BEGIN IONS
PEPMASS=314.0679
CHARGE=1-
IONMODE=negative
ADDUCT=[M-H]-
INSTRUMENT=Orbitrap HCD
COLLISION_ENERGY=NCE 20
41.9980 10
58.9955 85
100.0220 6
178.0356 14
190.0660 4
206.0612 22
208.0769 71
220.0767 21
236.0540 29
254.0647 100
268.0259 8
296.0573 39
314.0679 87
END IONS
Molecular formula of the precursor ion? C14H17FNO2S2-. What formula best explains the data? C14H18FNO2S2. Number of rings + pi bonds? 6. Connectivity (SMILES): O=C(Cc1ccc(F)cc1)NCC1(O)CSCCSC1.
